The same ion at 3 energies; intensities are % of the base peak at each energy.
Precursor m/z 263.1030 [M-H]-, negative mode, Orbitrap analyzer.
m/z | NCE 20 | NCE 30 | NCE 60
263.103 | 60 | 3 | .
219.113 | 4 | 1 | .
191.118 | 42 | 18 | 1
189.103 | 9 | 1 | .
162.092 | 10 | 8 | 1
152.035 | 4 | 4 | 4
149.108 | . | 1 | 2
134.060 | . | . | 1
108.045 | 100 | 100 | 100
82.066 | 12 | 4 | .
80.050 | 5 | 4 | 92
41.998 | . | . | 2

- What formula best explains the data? C13H16N2O4
- What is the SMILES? Cn1ccc(C(=O)N2CCCCC2C(=O)O)cc1=O
